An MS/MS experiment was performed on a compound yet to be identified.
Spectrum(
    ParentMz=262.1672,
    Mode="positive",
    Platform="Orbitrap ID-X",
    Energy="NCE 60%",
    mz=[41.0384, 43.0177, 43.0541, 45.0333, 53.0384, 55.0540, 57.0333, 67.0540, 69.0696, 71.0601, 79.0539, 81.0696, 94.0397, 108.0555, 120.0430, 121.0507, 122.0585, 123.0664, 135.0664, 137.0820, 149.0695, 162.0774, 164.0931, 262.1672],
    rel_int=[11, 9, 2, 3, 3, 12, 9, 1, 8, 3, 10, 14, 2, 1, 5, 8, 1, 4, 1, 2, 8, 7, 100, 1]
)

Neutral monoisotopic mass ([M+H]+): 262.1672 - 1.0073 = 261.1599 Da
The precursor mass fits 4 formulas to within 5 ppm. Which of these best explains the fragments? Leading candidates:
C10H20FN5O2 -0.7 ppm, 38%
C11H24N3O2P -2.6 ppm, 38%
C12H24ClN3O -3.3 ppm, 34%
C13H19N5O +3.7 ppm, 100%
C13H19N5O is favoured by the fragmentation data (+3.7 ppm; RDBE 7).
Taking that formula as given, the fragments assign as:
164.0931 C7H10N5+, loss of C6H10O
81.0696 C6H9+, loss of C7H11N5O
79.0539 C6H7+, loss of C7H13N5O
55.0540 C4H7+, loss of C9H13N5O
41.0384 C3H5+, loss of C10H15N5O
Substructures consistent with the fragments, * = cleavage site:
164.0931 *n1cnc2c(N(C)C)ncnc21
In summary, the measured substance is CN(C)c1ncnc2c1ncn2CC1CCCOC1, of composition C13H19N5O.
